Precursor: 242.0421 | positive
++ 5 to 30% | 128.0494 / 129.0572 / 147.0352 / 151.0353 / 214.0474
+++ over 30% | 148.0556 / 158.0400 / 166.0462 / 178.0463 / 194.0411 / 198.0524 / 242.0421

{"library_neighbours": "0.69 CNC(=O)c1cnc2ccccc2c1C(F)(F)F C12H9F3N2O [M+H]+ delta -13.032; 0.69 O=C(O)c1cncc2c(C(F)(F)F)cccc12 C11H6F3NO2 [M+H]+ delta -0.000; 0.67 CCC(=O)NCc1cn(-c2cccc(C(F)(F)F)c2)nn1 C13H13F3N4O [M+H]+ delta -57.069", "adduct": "[M+H]+", "candidate_formulas": "C11H6F3NO2 (-1.0 ppm), C6H12NO7P (-1.3 ppm), C14H5F2NO (+3.7 ppm); 11 CHNOPSFCl formulas within 5 ppm", "formula": "C11H6F3NO2", "neutral_losses": "CO (carbon monoxide) to 214.0474; CO2 (carbon dioxide) to 198.0524", "rdbe": "8", "smiles": "O=C(O)c1cnc2ccccc2c1C(F)(F)F", "instrument": "Orbitrap ID-X, MSn scans merged into one pseudo-MS2", "collision_energy": "merged NCE 20/40/45/60"}
